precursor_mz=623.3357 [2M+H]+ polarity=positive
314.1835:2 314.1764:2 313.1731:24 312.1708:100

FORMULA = C18H21N3O2
INSTRUMENT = Bruker timsTOF Pro 2
COLLISION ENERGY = 20 eV
CCS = 240.2
